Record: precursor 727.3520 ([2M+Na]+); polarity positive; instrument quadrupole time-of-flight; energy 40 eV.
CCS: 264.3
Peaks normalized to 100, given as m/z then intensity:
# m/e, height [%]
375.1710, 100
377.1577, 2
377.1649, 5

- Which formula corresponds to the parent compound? C18H28N2O3S
- Major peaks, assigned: 375.1710 C18H28N2NaO3S+
